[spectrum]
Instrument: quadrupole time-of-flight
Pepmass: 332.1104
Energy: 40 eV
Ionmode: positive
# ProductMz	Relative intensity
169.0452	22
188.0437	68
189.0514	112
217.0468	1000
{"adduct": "[M+H]+", "candidate_formulas": "C11H15F2N7OS (+1.3 ppm), C18H15F2NO3 (+3.4 ppm), C16H12F3N5 (-4.1 ppm), C13H24ClF2NS2 (+7.4 ppm), C13H13F4N5O (-7.5 ppm); 62 CHNOPSFCl formulas within 10 ppm", "formula": "C18H15F2NO3", "precursor_ion": "C18H16F2NO3+", "fragments": "217.0468 C13H7F2O+, 189.0514 C12H7F2+, 188.0437 C12H6F2+", "smiles": "O=C(O)C1CCN(C(=O)c2ccc(-c3ccc(F)cc3)cc2F)C1"}
